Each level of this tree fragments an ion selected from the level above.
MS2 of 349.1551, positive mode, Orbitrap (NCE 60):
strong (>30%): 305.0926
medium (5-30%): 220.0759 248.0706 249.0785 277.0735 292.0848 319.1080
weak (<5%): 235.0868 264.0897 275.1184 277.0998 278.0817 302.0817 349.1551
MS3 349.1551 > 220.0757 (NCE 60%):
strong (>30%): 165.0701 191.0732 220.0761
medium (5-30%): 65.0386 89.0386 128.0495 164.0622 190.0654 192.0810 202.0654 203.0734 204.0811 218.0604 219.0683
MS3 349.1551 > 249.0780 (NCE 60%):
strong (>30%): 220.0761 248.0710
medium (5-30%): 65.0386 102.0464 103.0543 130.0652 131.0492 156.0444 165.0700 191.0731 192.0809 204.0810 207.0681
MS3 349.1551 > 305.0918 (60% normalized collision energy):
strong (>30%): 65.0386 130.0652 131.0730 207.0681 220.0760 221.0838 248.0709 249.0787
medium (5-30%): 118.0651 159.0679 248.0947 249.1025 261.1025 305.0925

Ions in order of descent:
C21H21N2O3+ -(C6H11NO2)-> C15H10NO+
C21H21N2O3+ -(C5H10NO)-> C16H11NO2+
C21H21N2O3+ -(C3H8)-> C18H13N2O3+
ADDUCT	[M+H]+
FORMULA	C21H20N2O3
SMILES	CCN(CC)c1cc2oc(=O)c(-c3nc4ccccc4o3)cc2cc1C
NAME	EMI56
